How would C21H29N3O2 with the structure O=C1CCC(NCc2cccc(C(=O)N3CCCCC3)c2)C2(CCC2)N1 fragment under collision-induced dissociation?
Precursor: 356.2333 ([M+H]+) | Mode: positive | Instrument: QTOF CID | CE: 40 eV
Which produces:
strong (>30%): 119.050 [C8H7O+]
medium (5-30%): 91.055 [C7H7+] 98.060 [C5H8NO+] 134.061 [C8H8NO+] 138.092 [C8H12NO+] 202.124 [C13H16NO+] 254.118 [C16H16NO2+] 271.145 [C16H19N2O2+]
weak (<5%): 82.065 [C5H8N+] 94.065 [C6H8N+] 96.081 [C6H10N+] 129.070 [C10H9+] 136.076 [C8H10NO+] 212.108 [C14H14NO+] 339.207 [C21H27N2O2+]
CCS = 185.1
